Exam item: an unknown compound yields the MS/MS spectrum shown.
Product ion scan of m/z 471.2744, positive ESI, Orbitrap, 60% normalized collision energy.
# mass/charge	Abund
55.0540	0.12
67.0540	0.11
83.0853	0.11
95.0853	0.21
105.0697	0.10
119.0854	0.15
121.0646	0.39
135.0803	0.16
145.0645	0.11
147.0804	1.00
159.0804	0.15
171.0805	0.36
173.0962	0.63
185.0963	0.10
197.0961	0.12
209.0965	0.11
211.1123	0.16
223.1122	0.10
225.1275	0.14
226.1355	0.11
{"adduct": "[M+H]+", "formula": "C28H38O6", "smiles": "CC12C=CC(=O)C=C1CCC1C2C(O)CC2(C)C1CC1OC(C3CCCCC3)OC12C(=O)CO", "name": "Desisobutyrylciclesonide"}
